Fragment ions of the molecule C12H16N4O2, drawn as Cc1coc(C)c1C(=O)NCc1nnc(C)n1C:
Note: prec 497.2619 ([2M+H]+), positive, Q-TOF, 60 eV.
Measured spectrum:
low, ≤ 5 %: [127.099 [C5H11N4+]]
mid, 5–30 %: [98.071 [C4H8N3+]	110.072 [C5H8N3+]	249.136 [C12H17N4O2+]]
high, > 30 %: [123.044 [C7H7O2+]]
CCS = 214.7
